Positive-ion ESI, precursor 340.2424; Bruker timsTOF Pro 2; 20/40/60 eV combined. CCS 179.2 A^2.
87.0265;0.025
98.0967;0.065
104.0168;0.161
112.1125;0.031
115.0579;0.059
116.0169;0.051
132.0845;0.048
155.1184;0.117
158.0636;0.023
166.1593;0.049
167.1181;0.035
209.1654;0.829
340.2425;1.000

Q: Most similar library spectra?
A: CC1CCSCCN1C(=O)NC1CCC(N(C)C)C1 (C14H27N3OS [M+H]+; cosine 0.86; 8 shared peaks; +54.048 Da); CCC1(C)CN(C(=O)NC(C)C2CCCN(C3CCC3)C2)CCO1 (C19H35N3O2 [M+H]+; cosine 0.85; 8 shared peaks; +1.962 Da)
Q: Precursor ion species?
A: [M+H]+
Q: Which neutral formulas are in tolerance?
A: C18H33N3OS (+2.0 ppm), C13H28F3N7 (-2.1 ppm), C14H33N3O6 (-5.3 ppm), C20H34ClNO (+6.6 ppm), C20H31F2NO (-6.6 ppm); 16 CHNOPSFCl formulas within 10 ppm
Q: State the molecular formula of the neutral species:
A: C18H33N3OS
Q: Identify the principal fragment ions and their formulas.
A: 209.1654 C12H21N2O+; 155.1184 C8H15N2O+; 104.0168 C3H6NOS+
Q: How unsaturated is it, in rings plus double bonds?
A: 4
Q: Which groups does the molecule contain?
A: tertiary amine; urea; thioether; piperidine
Q: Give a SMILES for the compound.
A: C1CC(C(C)NC(=O)N2CCSCCC2C)CN(C2CCC2)C1
